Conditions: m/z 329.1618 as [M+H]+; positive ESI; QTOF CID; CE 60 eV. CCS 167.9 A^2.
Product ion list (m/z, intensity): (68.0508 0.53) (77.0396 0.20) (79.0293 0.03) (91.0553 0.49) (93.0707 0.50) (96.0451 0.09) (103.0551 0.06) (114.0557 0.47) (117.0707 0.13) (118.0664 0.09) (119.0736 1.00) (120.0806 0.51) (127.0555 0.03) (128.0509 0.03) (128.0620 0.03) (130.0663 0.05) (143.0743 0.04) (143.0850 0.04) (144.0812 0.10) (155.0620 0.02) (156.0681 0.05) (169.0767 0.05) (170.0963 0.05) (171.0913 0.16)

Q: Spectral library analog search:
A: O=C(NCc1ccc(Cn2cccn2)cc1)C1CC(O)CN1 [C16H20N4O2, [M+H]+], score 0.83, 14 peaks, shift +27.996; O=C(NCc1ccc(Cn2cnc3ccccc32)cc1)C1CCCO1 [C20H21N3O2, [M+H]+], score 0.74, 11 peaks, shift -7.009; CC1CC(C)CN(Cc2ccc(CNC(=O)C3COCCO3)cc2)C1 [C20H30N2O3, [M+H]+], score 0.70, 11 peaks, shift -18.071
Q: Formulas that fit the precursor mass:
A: C17H20N4O3 (+3.0 ppm), C14H24ClF3N2O (+4.9 ppm), C15H30Cl2O3 (-8.2 ppm); 42 CHNOPSFCl formulas within 10 ppm
Q: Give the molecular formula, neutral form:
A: C17H20N4O3
Q: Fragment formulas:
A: 120.0806 C8H10N+, 119.0736 C8H9N+, 68.0508 C4H6N+
Q: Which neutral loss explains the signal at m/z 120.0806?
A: C9H11N3O3
Q: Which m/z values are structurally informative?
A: 91.0553 = benzyl/tropylium; 77.0396 = phenyl
Q: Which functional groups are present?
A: carboxylic acid; amide; secondary amine; benzene ring; pyrrolidine; pyrazole
Q: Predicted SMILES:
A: O=C(O)C1CCC(C(=O)NCc2ccc(Cn3cccn3)cc2)N1
